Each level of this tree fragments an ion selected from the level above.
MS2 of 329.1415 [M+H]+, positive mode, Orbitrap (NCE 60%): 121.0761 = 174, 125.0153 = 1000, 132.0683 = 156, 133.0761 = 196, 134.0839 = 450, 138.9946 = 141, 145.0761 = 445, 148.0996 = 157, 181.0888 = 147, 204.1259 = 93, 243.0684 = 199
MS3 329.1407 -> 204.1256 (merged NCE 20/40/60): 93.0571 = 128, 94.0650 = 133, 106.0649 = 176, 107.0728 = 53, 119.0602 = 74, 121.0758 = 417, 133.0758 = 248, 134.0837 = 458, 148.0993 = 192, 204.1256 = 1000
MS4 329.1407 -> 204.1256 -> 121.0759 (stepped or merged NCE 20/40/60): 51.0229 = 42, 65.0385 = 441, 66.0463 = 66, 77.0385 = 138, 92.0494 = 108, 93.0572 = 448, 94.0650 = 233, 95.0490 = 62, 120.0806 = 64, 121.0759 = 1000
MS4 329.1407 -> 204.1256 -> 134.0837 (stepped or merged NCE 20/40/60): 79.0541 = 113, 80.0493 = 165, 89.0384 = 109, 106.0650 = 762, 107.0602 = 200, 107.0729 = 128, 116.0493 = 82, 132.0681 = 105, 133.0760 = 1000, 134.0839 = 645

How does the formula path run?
C19H22ClN2O+ -(C7H6Cl)-> C12H16N2O+ -(C5H7O)-> C7H9N2+
C19H22ClN2O+ -(C7H6Cl)-> C12H16N2O+ -(C4H6O)-> C8H10N2+
FORMULA: C19H21ClN2O
SMILES: CC1CCN(c2cc(N)cc(C(=O)c3ccc(Cl)cc3)c2)CC1
